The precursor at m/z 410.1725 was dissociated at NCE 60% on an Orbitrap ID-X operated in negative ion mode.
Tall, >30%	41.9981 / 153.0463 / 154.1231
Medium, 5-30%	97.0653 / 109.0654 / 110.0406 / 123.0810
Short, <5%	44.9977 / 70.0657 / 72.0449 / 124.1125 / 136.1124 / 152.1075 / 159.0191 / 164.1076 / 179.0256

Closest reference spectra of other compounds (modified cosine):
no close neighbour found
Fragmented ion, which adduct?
[M+HCOO]-
Formula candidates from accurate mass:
C13H25ClFN7O2 (+0.2 ppm), C16H26F3N3OS (-1.6 ppm), C18H24FN3O4 (-2.2 ppm), C9H26F2N7O4P (-2.5 ppm), C18H27ClF3NO (+2.7 ppm); 28 CHNOPSFCl formulas within 5 ppm
What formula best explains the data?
C18H24FN3O4
What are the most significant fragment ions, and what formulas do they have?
154.1231 C9H16NO-, 123.0810 C8H11O-, 110.0406 C6H5FN-, 109.0654 C7H9O-, 41.9981 CNO-
Inferred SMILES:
NC(=O)c1cc(NC(=O)N2CCOCC2C2CCCCC2O)ccc1F
